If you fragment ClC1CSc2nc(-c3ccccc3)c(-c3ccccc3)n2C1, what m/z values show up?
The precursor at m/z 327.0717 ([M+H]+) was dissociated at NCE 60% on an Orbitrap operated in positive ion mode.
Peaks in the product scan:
30-100%: 193.0885; 252.0719 [C15H12N2S+]. 5-30%: 257.1078 [C18H13N2+]; 258.1154 [C18H14N2+]; 265.0797 [C16H13N2S+]; 277.0797 [C17H13N2S+]; 291.0956 [C18H15N2S+]; 327.0724 [C18H16ClN2S+].
